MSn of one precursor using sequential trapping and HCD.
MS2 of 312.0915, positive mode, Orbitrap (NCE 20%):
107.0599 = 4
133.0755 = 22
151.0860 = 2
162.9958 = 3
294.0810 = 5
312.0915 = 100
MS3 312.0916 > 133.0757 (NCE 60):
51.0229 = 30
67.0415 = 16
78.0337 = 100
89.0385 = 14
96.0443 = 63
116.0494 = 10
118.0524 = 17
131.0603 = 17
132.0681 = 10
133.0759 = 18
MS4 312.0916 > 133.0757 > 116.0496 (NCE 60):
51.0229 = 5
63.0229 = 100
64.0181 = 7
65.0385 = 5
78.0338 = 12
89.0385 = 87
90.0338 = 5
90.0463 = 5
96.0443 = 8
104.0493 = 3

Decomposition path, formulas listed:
C15H14N5OS+ -(C7H5N3OS)-> C8H9N2+ -(H3N)-> C8H6N+
Adduct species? [M+H]+. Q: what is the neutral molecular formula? C15H13N5OS. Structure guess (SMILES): O=C(NC1CN(c2ccccn2)C1)c1ccc2nsnc2c1.
